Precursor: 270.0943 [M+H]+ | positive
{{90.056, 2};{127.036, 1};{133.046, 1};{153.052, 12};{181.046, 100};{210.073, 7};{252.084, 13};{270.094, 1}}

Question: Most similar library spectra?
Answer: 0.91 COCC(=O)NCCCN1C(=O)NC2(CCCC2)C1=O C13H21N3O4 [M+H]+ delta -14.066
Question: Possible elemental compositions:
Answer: C16H15NOS (-1.5 ppm), C13H13F2NO3 (+2.5 ppm), C9H12FN7S (+4.2 ppm), C11H10F3N5 (-6.7 ppm), C6H16FN7S2 (-8.3 ppm); 22 CHNOPSFCl formulas within 10 ppm
Question: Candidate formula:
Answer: C13H13F2NO3
Question: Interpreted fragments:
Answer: 252.084 C13H12F2NO2+; 181.046 C10H7F2O+; 153.052 C9H7F2+
Question: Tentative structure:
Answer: O=C(O)CCNC(=O)C1CC1c1cc(F)ccc1F
Question: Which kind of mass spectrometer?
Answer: Bruker timsTOF Pro 2
Question: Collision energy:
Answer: 20 eV
Question: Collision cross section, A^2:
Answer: 159.9
